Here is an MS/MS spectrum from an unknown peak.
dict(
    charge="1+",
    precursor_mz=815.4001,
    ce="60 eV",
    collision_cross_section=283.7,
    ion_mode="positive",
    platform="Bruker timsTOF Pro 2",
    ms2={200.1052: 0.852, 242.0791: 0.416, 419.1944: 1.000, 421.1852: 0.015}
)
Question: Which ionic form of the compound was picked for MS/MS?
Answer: [2M+Na]+
Question: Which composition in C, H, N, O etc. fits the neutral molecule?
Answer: C23H28N2O4
Question: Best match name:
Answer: 4-{[3-(hydroxymethyl)-3-phenylpyrrolidine-1-carbonyl]amino}-5-phenylpentanoic acid
Question: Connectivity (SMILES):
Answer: C1CC(CO)(c2ccccc2)CN1C(=O)NC(CCC(=O)O)Cc1ccccc1
